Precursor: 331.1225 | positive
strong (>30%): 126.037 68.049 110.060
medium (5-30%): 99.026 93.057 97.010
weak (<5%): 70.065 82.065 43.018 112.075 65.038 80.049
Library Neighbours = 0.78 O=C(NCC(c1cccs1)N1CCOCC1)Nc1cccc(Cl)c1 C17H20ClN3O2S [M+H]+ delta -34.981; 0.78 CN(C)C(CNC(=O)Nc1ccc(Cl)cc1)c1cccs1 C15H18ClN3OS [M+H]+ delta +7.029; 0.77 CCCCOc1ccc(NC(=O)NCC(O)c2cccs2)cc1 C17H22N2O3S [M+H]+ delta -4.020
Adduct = [M+H]+
Candidate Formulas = C16H18N4O2S (+0.5 ppm), C11H21F2N2O5P (-1.2 ppm), C14H20FN2O4P (+2.3 ppm), C10H24Cl2N6S (-2.4 ppm), C11H19ClN8S (+3.1 ppm); 31 CHNOPSFCl formulas within 5 ppm
Formula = C16H18N4O2S
Smiles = Cc1noc(C)c1CC(=O)NCC(c1cccs1)n1cccn1
Instrument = Orbitrap ID-X
Collision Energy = NCE 60%
